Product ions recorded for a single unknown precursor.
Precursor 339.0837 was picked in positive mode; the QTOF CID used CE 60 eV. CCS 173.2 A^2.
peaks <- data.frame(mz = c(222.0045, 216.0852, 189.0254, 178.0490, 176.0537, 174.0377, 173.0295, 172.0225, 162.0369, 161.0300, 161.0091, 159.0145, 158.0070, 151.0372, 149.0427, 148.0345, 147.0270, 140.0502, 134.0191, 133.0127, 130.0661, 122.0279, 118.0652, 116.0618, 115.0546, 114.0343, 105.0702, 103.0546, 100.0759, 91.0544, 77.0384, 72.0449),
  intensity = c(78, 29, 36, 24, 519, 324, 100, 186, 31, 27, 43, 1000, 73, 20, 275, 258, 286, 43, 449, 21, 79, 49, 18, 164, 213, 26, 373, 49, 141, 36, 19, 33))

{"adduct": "[M+H]+", "formula": "C15H18N2O3S2", "smiles": "C(CNC(C)=O)CS(=O)(=O)c1nc(-c2ccc(C)cc2)cs1", "name": "N-(3-{[4-(4-methylphenyl)-1,3-thiazol-2-yl]sulfonyl}propyl)acetamide"}
